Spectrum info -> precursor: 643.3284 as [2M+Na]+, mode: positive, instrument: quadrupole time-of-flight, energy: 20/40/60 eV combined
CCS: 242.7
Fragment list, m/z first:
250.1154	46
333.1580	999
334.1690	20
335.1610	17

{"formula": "C16H23FN2O3"}
